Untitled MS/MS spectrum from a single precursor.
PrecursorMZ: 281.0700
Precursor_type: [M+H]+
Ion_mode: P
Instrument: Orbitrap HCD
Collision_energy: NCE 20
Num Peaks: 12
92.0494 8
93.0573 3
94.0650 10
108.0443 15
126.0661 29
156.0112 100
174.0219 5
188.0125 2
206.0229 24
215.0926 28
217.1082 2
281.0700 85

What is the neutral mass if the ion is [M+H]+? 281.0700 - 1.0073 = 280.0627 Da.
Exam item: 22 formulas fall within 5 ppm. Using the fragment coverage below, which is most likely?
C11H12N4O3S -1.0 ppm, 89%
C9H6F2N8O -1.9 ppm, 76%
C8H10F2N4O5 +2.8 ppm, 29%
Preferred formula C11H12N4O3S -- -1.0 ppm, RDBE 8, strongest fragment support.
Fragment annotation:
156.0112 C6H6NO2S+, loss of C5H7N3O
126.0661 C5H8N3O+, loss of C6H5NO2S
94.0650 C6H8N+, loss of C5H5N3O3S
92.0494 C6H6N+, loss of C5H7N3O3S
Our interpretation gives sulfameter (C11H12N4O3S): COc1cnc(NS(=O)(=O)c2ccc(N)cc2)nc1
Compound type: Benzenoids > Benzene and substituted derivatives > Benzenesulfonamides
